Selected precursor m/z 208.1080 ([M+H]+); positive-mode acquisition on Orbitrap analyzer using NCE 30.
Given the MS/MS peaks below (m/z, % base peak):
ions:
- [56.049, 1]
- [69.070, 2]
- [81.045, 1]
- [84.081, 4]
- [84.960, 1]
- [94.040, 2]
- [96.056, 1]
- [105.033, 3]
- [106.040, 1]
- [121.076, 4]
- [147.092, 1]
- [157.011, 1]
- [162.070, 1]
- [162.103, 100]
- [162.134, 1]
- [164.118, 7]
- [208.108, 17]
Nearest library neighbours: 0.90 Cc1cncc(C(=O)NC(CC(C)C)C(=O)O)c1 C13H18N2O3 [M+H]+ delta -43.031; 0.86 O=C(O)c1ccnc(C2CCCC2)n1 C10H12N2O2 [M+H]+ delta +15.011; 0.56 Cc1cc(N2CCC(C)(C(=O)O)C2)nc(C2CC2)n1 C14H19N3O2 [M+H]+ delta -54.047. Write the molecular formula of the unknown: C10H13N3O2. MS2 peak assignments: 164.118 C9H14N3+; 162.103 C9H12N3+; 84.081 C5H10N+. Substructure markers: 84.081 = tetrahydropyridinium (piperidine type). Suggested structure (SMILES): O=C(O)c1ccnc(N2CCCCC2)n1.
